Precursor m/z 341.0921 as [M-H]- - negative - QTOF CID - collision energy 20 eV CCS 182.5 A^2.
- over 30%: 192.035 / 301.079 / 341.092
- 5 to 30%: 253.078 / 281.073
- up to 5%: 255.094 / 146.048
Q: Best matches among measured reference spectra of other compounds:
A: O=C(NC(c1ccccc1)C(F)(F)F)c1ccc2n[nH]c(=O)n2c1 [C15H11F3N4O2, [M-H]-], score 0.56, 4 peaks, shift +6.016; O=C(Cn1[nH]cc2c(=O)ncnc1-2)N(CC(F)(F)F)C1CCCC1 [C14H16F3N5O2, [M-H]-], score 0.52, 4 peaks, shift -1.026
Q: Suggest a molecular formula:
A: C16H14F4N2O2
Q: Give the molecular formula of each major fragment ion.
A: 301.079 C16H11F2N2O2-, 253.078 C15H10FN2O-, 192.035 C9H5FN2O2-
Q: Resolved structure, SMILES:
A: Cc1cc(=O)c(C(=O)N(Cc2ccc(F)cc2)CC(F)(F)F)c[nH]1
